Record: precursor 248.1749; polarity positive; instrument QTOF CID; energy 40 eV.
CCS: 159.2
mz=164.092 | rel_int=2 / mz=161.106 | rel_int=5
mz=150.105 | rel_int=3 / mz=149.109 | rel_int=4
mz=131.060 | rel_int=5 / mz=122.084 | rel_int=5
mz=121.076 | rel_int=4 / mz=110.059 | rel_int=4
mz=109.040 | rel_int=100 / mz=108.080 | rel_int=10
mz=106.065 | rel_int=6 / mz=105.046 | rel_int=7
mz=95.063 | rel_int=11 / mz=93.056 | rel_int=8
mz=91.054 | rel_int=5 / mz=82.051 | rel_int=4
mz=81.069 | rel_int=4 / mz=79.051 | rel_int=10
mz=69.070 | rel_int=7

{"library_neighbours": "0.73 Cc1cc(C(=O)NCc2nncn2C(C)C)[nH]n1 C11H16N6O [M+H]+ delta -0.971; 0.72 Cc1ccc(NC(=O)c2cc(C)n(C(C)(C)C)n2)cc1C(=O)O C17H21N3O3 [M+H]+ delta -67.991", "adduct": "[M+H-CH3OH]+", "formula": "C15H25N3O2", "precursor_ion": "C14H22N3O+", "fragments": "110.059 C6H8NO+; 109.040 C5H5N2O+; 91.054 C7H7+; 82.051 C4H6N2+; 81.069 C6H9+; 69.070 C5H9+", "smiles": "CCC1(CC)C(OC)CC1N(C)C(=O)c1ccnn1C"}
